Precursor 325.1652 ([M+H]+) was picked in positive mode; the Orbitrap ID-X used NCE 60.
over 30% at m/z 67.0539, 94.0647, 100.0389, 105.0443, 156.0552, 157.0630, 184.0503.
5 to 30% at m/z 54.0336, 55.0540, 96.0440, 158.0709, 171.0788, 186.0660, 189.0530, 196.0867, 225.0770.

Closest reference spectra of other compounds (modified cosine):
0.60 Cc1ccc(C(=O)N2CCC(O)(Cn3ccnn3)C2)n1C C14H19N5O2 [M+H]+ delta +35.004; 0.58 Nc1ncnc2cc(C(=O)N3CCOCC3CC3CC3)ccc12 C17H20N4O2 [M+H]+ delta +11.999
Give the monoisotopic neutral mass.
324.1586
So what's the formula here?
C18H20N4O2
Inferred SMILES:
O=C(c1cnc(-c2ccccn2)nc1)N(CC1CCOC1)C1CC1
